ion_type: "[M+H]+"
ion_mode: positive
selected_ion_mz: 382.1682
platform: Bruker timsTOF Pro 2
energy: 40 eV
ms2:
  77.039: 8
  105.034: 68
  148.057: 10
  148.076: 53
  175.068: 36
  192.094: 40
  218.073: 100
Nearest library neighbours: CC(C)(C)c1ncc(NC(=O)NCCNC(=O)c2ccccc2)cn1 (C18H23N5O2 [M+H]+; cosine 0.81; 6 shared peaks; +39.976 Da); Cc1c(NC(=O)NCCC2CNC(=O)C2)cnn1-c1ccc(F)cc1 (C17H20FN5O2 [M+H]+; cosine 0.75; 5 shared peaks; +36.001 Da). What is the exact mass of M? 381.1601. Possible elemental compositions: C14H25ClF5N3O (+0.8 ppm), C20H20FN5O2 (+2.2 ppm), C11H26ClF2N5O5 (+4.9 ppm); 79 CHNOPSFCl formulas within 10 ppm. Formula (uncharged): C20H20FN5O2. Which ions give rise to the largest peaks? 218.073 C11H9FN3O+, 192.094 C10H11FN3+, 175.068 C10H8FN2+. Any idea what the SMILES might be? O=C(NCCNC(=O)c1ccccc1)NCc1ccc(-n2ccnc2)c(F)c1.
